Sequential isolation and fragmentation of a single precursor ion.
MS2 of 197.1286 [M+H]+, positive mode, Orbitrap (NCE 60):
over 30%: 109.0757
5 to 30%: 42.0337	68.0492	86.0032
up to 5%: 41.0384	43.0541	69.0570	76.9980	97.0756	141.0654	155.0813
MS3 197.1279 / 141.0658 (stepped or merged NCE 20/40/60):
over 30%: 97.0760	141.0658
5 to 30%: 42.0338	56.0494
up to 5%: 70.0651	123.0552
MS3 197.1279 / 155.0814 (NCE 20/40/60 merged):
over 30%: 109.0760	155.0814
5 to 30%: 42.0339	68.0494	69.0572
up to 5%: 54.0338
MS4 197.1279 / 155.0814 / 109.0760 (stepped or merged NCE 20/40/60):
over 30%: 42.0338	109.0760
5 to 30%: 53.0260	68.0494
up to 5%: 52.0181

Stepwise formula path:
C10H17N2O2+, minus C4H8 gives C6H9N2O2+
C10H17N2O2+, minus C3H6 gives C7H11N2O2+, minus CH2O2 gives C6H9N2+
1. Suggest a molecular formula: C10H16N2O2
2. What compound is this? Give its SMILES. Cc1nn(C(C)C)c(C)c1CC(=O)O
